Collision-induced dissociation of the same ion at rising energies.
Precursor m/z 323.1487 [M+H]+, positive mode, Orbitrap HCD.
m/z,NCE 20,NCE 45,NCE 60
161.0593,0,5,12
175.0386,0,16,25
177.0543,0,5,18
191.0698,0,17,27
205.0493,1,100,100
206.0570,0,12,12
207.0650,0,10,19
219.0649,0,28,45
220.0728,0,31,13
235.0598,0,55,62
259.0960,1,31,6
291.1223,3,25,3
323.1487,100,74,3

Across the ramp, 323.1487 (C17H23O6+) is the base peak at the low end and 205.0493 (C11H9O4+) at the high end.
Question: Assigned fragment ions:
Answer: 291.1223 C16H19O5+; 259.0960 C15H15O4+; 235.0598 C12H11O5+; 220.0728 C12H12O4+; 219.0649 C12H11O4+; 207.0650 C11H11O4+; 206.0570 C11H10O4+; 205.0493 C11H9O4+
Question: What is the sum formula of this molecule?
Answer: C17H22O6
Question: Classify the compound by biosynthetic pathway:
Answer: Shikimates and Phenylpropanoids > Coumarins > Simple coumarins
Question: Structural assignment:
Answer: COc1cc2oc(=O)ccc2c(OC)c1CC(O)C(C)(C)OC
Question: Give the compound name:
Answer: 6-[(2S)-2-hydroxy-3-methoxy-3-methylbutyl]-5,7-dimethoxychromen-2-one
Question: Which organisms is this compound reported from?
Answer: Toddalia asiatica
